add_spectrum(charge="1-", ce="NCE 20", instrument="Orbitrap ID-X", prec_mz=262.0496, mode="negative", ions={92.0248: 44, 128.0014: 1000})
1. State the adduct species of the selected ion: [M-H]-
2. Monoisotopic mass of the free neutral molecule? 263.0574
3. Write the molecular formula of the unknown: C11H10ClN5O
4. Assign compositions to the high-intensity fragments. 128.0014 C4H3ClN3-, 92.0248 C4H2N3-
5. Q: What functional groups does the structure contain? urea, pyridine, aryl chloride
6. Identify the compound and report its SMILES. Cc1ccc(NC(=O)Nc2cncc(Cl)n2)cn1
